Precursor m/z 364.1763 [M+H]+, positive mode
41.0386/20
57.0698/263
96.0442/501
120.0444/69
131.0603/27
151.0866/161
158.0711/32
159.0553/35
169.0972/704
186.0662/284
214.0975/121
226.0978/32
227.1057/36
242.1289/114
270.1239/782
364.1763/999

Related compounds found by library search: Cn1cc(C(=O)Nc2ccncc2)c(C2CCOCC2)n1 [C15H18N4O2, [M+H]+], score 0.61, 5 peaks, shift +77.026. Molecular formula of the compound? C20H21N5O2. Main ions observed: 270.1239 C15H16N3O2+; 242.1289 C14H16N3O+; 226.0978 C13H12N3O+; 214.0975 C12H12N3O+; 186.0662 C10H8N3O+; 151.0866 C8H11N2O+; 120.0444 C7H6NO+; 57.0698 C4H9+. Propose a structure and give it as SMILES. CC(C)(C)c1cc(C(=O)Nc2cccc(C(=O)Nc3ccncc3)c2)n[nH]1. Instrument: Orbitrap ID-X. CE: NCE 20/45/60 merged.
